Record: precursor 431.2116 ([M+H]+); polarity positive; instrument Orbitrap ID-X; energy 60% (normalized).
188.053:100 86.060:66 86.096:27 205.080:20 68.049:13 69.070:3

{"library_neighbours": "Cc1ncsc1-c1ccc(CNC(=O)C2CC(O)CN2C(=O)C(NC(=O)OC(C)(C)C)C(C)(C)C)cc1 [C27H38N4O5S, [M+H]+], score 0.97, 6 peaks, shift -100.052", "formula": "C22H30N4O3S", "rdbe": "10", "groups": "amide; alcohol; primary amine; benzene ring; pyrrolidine; thiazole", "smiles": "Cc1ncsc1-c1ccc(CNC(=O)C2CC(O)CN2C(=O)C(N)C(C)(C)C)cc1"}
